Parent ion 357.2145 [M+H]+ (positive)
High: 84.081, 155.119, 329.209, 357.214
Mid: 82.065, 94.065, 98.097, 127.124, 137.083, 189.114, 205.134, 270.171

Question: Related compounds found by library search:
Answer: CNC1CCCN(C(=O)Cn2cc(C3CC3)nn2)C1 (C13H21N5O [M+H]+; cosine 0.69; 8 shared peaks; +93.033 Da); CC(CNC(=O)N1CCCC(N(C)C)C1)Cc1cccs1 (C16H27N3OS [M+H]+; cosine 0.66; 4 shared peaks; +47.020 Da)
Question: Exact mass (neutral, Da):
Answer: 356.2073
Question: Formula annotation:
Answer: C17H24N8O
Question: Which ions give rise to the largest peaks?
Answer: 205.134 C12H17N2O+, 155.119 C8H15N2O+, 127.124 C7H15N2+, 98.097 C6H12N+, 94.065 C6H8N+, 84.081 C5H10N+, 82.065 C5H8N+
Question: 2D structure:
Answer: CN1CCCC(N2CC3CN(c4nccn5nnnc45)CC3(C)C2)C1=O
Question: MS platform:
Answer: Bruker timsTOF Pro 2
Question: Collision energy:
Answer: stepped 20/40/60 eV
Question: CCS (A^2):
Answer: 180.0
